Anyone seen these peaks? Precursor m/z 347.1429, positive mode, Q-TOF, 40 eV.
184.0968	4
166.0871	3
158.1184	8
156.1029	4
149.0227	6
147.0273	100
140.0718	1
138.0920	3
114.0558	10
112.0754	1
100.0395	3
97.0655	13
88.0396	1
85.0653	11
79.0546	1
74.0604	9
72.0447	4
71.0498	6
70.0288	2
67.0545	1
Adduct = [M+H]+
Neutral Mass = 346.1351
Candidate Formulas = C18H22N2O3S (+1.5 ppm), C21H18F4 (+3.4 ppm), C12H25Cl2FN4O2 (+5.1 ppm), C11H19FN8O2S (+5.9 ppm), C20H20F2O3 (-7.0 ppm); 78 CHNOPSFCl formulas within 10 ppm
Formula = C18H22N2O3S
Smiles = O=C(NCc1csc2ccccc12)N1CCOC(C2CCCO2)C1
